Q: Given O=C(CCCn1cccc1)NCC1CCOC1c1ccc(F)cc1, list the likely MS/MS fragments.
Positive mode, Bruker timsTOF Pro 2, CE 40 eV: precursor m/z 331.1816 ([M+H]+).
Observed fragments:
80.0499,"4" "C5H6N+" / 86.0603,"18" "C4H8NO+" / 98.0607,"4" "C5H8NO+" / 108.0814,"2" / 109.0456,"4" "C7H6F+" / 118.0660,"8" / 133.0455,"5" "C9H6F+" / 135.0611,"2" "C9H8F+" / 136.0767,"100" / 146.0536,"24" "C10H7F+" / 161.0767,"20" "C11H10F+"
